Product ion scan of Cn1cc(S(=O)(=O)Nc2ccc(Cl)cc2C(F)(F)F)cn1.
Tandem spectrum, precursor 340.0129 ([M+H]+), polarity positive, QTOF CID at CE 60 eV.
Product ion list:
82.053	999	C4H6N2+
81.045	616	C4H5N2+
175.000	532
147.989	421
132.018	39
195.005	36
140.032	30
183.012	20
